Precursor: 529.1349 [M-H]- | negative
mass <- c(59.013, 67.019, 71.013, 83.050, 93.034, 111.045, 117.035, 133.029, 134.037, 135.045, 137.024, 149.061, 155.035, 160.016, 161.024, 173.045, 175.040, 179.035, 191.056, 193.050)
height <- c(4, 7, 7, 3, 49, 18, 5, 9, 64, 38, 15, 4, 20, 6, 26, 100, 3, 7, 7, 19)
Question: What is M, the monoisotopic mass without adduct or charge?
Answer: 530.1424
Question: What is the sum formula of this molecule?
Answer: C26H26O12
Question: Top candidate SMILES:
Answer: COc1ccc(C=CC(=O)OC2C(O)CC(O)(C(=O)O)CC2OC(=O)C=Cc2ccc(O)c(O)c2)cc1O
Question: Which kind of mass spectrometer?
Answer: Orbitrap ID-X
Question: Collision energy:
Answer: 60% (normalized)
